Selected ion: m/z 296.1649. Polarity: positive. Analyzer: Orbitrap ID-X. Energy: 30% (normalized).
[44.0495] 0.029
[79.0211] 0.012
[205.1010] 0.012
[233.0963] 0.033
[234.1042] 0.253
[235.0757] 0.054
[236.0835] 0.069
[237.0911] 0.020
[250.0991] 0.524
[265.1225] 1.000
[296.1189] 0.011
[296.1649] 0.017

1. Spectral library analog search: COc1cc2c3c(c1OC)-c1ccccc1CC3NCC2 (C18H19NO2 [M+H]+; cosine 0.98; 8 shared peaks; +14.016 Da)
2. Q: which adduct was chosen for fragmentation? [M+H]+
3. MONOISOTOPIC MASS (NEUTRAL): 295.1572
4. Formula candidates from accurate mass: C11H23ClFN5O (+0.4 ppm), C19H21NO2 (+1.3 ppm), C9H19F2N7O2 (+2.7 ppm); 11 CHNOPSFCl formulas within 5 ppm
5. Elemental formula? C19H21NO2
6. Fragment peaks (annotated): 265.1225 C18H17O2+, 250.0991 C17H14O2+, 234.1042 C17H14O+
7. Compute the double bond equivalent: 10
8. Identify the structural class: Alkaloids and derivatives / Aporphines
9. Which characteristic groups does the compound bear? methoxy; tertiary amine; benzene ring
10. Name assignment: Nuciferine
11. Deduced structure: COc1cc2c3c(c1OC)-c1ccccc1CC3N(C)CC2
